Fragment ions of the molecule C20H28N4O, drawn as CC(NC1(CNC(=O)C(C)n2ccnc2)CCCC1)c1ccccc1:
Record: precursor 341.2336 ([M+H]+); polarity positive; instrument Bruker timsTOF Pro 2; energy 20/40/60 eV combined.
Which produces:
medium: 140.0837 [C6H10N3O+], 95.0606 [C5H7N2+], 79.0543 [C6H7+], 69.0452 [C3H5N2+]. strong: 341.2360 [C20H29N4O+], 237.1718 [C12H21N4O+], 220.1453 [C12H18N3O+], 105.0701 [C8H9+].
CCS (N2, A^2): 185.6
